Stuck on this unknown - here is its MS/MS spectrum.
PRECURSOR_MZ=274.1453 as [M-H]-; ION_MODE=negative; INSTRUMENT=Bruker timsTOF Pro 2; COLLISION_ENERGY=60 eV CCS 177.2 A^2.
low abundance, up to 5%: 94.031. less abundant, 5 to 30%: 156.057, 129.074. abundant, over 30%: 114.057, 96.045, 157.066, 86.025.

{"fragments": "157.066 C11H9O-, 129.074 C10H9-, 114.057 C5H8NO2-, 96.045 C5H6NO-, 94.031 C5H4NO-, 86.025 C3H4NO2-", "formula": "C16H21NO3", "smiles": "Cc1ccc(CCC(=O)NC2(C(=O)O)CCC2)c(C)c1"}
